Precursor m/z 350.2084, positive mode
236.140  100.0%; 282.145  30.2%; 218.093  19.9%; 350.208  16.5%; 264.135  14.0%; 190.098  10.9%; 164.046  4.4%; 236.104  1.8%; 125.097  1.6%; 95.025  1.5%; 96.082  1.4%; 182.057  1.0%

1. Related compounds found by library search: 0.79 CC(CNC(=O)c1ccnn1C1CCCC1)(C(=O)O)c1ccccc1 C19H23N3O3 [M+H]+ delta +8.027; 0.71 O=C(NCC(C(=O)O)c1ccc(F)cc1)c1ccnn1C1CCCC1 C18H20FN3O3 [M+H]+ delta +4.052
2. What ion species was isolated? [M+H]+
3. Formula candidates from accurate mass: C18H33ClFNS (+1.4 ppm), C18H27N3O4 (+2.8 ppm), C16H29F2N3OS (+3.4 ppm), C12H28N7O3P (+5.7 ppm); 29 CHNOPSFCl formulas within 10 ppm
4. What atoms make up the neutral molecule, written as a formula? C18H27N3O4
5. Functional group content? carboxylic acid; amide; pyrazole
6. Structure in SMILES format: CCOC1CC(NC(=O)c2ccnn2C2CCCC2)(C(=O)O)C1(C)C
7. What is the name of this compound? 1-(1-cyclopentyl-1H-pyrazole-5-amido)-3-ethoxy-2,2-dimethylcyclobutane-1-carboxylic acid
8. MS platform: Bruker timsTOF Pro 2
9. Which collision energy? 20 eV
10. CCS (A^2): 189.1
